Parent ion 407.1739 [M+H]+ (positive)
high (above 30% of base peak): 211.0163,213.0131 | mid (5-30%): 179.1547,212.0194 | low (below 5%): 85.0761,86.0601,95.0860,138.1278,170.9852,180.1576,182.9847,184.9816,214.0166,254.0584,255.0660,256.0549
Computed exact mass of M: 406.1659. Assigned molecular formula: C21H27ClN2O4. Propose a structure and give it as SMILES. O1CCCOc2c(Cl)cc(C(=O)N3CCN(C(C)=O)C4(CCCCC4)C3)cc21. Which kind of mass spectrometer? Bruker timsTOF Pro 2. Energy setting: 40 eV. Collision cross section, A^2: 197.4.
